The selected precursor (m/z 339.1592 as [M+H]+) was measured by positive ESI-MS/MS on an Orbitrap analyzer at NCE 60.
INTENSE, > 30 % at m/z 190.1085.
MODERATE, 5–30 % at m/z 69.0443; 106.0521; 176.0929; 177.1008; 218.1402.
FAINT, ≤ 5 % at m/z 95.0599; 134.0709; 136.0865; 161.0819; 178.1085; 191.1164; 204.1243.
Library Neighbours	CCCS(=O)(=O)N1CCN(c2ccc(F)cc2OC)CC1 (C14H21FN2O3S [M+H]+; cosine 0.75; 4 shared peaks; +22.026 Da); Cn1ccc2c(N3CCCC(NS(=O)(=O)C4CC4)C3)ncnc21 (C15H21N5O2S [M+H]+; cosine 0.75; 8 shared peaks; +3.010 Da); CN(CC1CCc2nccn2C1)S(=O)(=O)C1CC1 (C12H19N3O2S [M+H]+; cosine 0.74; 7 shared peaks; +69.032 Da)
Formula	C14H22N6O2S
Smiles	n1nc(N2CCN(S(=O)(=O)CC)CC2)n(C)c1-c1cccn1C
